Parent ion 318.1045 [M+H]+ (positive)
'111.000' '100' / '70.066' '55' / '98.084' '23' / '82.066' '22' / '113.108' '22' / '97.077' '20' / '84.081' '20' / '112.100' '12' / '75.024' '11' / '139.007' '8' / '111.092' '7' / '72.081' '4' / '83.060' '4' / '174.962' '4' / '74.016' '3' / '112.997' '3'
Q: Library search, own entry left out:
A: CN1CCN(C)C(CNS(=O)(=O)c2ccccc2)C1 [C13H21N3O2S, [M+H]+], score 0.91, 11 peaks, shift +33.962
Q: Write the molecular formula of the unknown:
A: C13H20ClN3O2S
Q: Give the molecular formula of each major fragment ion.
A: 113.108 C6H13N2+, 112.100 C6H12N2+, 111.000 C6H4Cl+, 98.084 C5H10N2+, 97.077 C5H9N2+, 84.081 C5H10N+, 82.066 C5H8N+, 70.066 C4H8N+
Q: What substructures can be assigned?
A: tertiary amine; sulfonamide; benzene ring; piperazine; aryl chloride
Q: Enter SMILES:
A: CN1CCN(C)C(CNS(=O)(=O)c2ccc(Cl)cc2)C1
Q: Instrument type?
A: Bruker timsTOF Pro 2
Q: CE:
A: 60 eV
Q: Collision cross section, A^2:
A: 171.8
